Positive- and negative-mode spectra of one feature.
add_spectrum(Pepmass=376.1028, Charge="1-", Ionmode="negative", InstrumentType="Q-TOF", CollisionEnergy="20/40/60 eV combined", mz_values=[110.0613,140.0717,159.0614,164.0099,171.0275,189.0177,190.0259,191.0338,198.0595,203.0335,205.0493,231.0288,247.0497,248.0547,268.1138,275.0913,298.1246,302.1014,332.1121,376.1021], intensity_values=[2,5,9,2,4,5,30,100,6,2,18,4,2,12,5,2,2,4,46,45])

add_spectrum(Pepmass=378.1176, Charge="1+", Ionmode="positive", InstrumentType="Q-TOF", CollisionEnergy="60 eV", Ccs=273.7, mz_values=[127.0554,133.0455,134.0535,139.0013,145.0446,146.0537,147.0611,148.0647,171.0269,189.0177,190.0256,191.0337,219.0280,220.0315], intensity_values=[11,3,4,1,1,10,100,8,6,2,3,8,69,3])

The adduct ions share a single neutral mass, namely 377.1101 from 376.1028 as [M-H]-, 377.1103 from 378.1176 as [M+H]+.
Formula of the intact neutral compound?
C19H20FNO4S
Key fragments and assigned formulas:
from the [M+H]+ precursor, 219.0280 C12H8FOS+; 171.0269 C11H7S+
Give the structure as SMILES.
Cc1sc(C(=O)N(CC(=O)O)C2CCOCC2)cc1-c1ccc(F)cc1
